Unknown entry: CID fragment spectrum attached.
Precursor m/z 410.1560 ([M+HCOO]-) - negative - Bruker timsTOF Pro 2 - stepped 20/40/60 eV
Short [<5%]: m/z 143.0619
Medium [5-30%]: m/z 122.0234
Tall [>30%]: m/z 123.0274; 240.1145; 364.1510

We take [M+HCOO]-, so the intact neutral weighs 410.1560 - 44.9982 = 365.1578 Da.
73 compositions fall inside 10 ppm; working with C21H23N3OS (+4.4 ppm; RDBE 12).
The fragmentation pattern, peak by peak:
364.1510 C21H22N3OS-, loss of formic acid from the adduct (CH2O2)
240.1145 C14H14N3O-, loss of C8H10O2S
123.0274 C7H7S-, loss of C15H17N3O3
Fragment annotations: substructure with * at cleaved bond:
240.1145 *CCC(=O)Nc1c(C)nn(-c2ccccc2)c1C
123.0274 *SCc1ccccc1
Compound: Cc1nn(-c2ccccc2)c(C)c1NC(=O)CCSCc1ccccc1; Formula: C21H23N3OS
